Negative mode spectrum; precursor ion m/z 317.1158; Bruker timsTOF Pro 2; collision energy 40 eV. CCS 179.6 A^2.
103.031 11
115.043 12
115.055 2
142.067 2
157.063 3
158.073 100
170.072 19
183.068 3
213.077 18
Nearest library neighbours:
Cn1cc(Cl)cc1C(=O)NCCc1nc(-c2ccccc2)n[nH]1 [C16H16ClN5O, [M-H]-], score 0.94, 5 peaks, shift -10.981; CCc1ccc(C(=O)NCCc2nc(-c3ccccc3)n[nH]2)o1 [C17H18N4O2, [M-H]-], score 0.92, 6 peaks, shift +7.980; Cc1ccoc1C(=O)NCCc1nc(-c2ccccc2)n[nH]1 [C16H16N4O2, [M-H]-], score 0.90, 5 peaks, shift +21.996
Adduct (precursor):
[M-H]-
exact_mass_neutral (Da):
318.1229
Formulas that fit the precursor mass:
C12H25F2O3PS (+0.2 ppm), C17H14N6O (+0.5 ppm), C16H19ClN4O (-5.2 ppm), C14H20F2N2O2S (+5.4 ppm); 53 CHNOPSFCl formulas within 10 ppm
Write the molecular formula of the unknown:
C17H14N6O
Assign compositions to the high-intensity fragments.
213.077 C11H9N4O-, 170.072 C10H8N3-, 158.073 C9H8N3-
SMILES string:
N#Cc1ccc(C(=O)NCCc2nc(-c3ccccc3)n[nH]2)nc1
